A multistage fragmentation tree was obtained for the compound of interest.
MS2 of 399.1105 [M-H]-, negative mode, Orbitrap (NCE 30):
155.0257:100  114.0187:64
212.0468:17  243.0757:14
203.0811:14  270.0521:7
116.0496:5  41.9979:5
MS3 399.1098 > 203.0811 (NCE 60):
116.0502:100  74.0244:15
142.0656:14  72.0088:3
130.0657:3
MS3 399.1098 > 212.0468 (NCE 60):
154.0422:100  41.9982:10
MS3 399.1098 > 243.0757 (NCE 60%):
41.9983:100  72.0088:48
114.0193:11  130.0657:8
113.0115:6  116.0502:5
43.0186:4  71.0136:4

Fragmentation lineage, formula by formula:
C21H20ClN2O4- -(C10H9ClO2)-> C11H11N2O2-
C21H20ClN2O4- -(C11H9NO2)-> C10H11ClNO2-
C21H20ClN2O4- -(C8H9ClO)-> C13H11N2O3-
1. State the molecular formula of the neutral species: C21H21ClN2O4
2. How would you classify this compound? Carboxylic acids and derivatives
3. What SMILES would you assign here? Cc1cc(OCC(=O)NC(Cc2c[nH]c3ccccc23)C(=O)O)cc(C)c1Cl
